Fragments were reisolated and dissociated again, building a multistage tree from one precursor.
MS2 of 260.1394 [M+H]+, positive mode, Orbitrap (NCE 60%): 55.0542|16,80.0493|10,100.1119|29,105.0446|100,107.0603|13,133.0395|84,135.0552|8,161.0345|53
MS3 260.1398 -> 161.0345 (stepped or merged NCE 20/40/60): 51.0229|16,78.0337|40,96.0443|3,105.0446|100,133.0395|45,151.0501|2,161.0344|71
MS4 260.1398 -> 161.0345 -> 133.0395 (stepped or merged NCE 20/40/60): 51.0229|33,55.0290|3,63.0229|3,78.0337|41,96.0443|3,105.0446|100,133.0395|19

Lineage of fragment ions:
C14H18N3O2+ -(C6H13N)-> C8H5N2O2+ -(CO)-> C7H5N2O+
FORMULA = C14H17N3O2
SMILES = O=C1Cc2c(C(=O)N3CCCCCC3)ccnc2N1
